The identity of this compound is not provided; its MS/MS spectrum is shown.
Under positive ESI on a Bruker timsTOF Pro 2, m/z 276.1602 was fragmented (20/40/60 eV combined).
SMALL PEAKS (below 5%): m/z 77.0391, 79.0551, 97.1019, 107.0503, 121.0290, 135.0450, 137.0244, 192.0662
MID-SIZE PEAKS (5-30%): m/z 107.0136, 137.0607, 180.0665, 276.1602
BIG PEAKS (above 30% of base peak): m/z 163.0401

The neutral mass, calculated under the [M+H]+ assumption, is 276.1602 - 1.0073 = 275.1529 Da.
Filtering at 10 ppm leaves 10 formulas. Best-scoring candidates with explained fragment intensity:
C9H21N7OS +0.3 ppm, 91%
C16H21NO3 +2.8 ppm, 100%
C11H22ClN5O +5.9 ppm, 96%
Of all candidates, C16H21NO3 explains the product ions best (+2.8 ppm, RDBE 7).
What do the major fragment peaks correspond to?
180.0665 C9H10NO3+, loss of C7H12
163.0401 C9H7O3+, loss of C7H15N
137.0607 C8H9O2+, loss of C8H13NO
107.0503 C7H7O+, loss of C9H15NO2
107.0136 C6H3O2+, loss of C10H19NO
Result: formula C16H21NO3, SMILES CC(C)C1(CNC(=O)c2cccc3c2OCCO3)CC1
